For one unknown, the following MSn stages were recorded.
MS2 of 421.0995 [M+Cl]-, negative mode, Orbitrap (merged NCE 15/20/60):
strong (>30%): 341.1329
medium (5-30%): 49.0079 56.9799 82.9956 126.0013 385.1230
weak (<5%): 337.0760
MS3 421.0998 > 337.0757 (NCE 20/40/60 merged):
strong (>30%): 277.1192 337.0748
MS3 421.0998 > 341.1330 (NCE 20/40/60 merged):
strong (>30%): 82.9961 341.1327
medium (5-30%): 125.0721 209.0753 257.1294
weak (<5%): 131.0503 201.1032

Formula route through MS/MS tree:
C20H22ClN2O4S- -(CHClO2)-> C19H21N2O2S-
FORMULA	C20H22N2O4S
SMILES	O=C(NC1CCN(C(=O)CCc2ccccc2)CC1)c1ccc(C(=O)O)s1
